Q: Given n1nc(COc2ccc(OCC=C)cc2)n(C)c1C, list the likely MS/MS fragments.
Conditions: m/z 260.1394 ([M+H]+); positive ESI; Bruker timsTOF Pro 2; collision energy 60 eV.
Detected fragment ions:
| mass/charge | height |
| :-: | :-: |
| 162.1042 | 4 |
| 148.0879 | 5 |
| 136.0875 | 3 |
| 132.0594 | 3 |
| 111.0797 | 100 |
| 110.0726 | 11 |
| 96.0568 | 21 |
| 80.0500 | 3 |
CCS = 167.2
